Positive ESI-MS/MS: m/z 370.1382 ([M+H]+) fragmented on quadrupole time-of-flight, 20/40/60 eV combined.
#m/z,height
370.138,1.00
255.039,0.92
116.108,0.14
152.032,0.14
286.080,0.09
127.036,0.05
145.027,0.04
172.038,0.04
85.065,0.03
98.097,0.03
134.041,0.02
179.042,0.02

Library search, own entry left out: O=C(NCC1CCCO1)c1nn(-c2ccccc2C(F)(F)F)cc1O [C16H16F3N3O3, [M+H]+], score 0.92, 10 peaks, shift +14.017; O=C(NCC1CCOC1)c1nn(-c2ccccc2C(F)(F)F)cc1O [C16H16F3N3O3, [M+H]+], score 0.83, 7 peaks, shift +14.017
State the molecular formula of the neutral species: C17H18F3N3O3
Which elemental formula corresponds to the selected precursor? C17H19F3N3O3+
What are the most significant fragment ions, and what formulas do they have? 286.080 C12H11F3N3O2+, 255.039 C11H6F3N2O2+, 145.027 C7H4F3+, 116.108 C6H14NO+, 85.065 C5H9O+
What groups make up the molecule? amide, benzene ring, pyrazole, trifluoromethyl
Give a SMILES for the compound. CN(CC1CCCO1)C(=O)c1nn(-c2ccccc2C(F)(F)F)cc1O
Identity: 4-hydroxy-N-methyl-N-{[(2S)-oxolan-2-yl]methyl}-1-[2-(trifluoromethyl)phenyl]-1H-pyrazole-3-carboxamide
